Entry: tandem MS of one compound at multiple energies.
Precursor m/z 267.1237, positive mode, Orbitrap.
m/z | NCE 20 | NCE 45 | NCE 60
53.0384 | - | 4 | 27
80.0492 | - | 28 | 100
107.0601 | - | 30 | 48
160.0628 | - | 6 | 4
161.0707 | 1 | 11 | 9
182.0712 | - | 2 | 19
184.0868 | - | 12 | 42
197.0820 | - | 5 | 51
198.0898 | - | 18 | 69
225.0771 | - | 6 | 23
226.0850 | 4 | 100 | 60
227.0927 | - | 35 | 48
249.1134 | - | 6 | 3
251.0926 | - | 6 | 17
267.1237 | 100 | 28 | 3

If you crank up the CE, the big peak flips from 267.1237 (C15H15N4O+) to 80.0492 (C5H6N+).
Question: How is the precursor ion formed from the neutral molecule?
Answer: [M+H]+
Question: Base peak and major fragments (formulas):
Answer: 251.0926 C14H11N4O+, 227.0927 C12H11N4O+, 226.0850 C12H10N4O+, 225.0771 C12H9N4O+, 198.0898 C11H10N4+, 197.0820 C11H9N4+, 184.0868 C11H10N3+, 182.0712 C11H8N3+
Question: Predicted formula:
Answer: C15H14N4O
Question: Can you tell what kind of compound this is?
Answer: Organic nitrogen compounds > Organonitrogen compounds > Amines
Question: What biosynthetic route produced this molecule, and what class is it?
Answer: Alkaloids; Nicotinic acid alkaloids; Pyridine alkaloids
Question: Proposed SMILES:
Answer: Cc1ccnc2c1NC(=O)c1cccnc1N2C1CC1
Question: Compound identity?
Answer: 2-cyclopropyl-7-methyl-2,4,9,15-tetrazatricyclo[9.4.0.03,8]pentadeca-1(15),3(8),4,6,9,11,13-heptaen-10-ol
Question: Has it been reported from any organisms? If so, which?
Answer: Stachybotrys chartarum, Corynandra viscosa
